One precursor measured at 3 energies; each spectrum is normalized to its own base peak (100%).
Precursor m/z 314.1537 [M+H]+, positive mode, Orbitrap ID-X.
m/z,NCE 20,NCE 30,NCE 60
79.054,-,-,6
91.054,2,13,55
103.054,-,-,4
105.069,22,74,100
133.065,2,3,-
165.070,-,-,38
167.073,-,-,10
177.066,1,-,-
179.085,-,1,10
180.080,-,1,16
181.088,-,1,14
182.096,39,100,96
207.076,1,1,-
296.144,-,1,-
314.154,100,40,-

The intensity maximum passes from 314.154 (C22H20NO+) at low energy to 105.069 (C8H9+) at high energy.
1. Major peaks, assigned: 182.096 C13H12N+; 181.088 C13H11N+; 180.080 C13H10N+; 165.070 C13H9+; 105.069 C8H9+; 91.054 C7H7+
2. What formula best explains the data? C22H19NO
3. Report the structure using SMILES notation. O=C(CCc1ccccc1)Nc1ccc2c(c1)Cc1ccccc1-2
4. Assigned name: N-(9H-fluoren-2-yl)-3-phenylpropanamide
